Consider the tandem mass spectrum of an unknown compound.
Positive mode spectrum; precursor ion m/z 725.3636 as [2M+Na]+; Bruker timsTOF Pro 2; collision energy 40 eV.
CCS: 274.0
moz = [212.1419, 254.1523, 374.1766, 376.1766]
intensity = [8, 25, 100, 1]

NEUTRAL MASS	351.1868
PRECURSOR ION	C38H58N2NaO6S2+
FRAGMENTS	374.1766 C19H29NNaO3S+, 254.1523 C15H21NNaO+, 212.1419 C13H19NNa+
FORMULA	C19H29NO3S
RDBE	6
GROUPS	amide, sulfone, benzene ring
SMILES	CC(C)C1CCc2ccccc2C1NC(=O)CS(=O)(=O)C(C)(C)C
